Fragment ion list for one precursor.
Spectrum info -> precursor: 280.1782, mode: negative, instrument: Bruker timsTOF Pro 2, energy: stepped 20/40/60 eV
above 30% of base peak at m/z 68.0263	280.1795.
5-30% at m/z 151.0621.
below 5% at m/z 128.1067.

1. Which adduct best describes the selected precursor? [M-H]-
2. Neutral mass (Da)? 281.1852
3. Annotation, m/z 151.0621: C6H7N4O-
4. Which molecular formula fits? C13H23N5O2
5. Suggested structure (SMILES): C(C)(Cn1cncn1)NC(=O)N1CCOC(C)(CC)C1
